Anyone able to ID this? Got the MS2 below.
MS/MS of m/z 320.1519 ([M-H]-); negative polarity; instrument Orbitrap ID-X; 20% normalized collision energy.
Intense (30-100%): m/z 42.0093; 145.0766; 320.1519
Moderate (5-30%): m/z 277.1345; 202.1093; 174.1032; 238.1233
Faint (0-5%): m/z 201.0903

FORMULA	C18H19N5O
GROUPS	amide; benzene ring
SMILES	c1c(-n2nnnc2CNC(=O)Cc2ccccc2)ccc(C)c1C
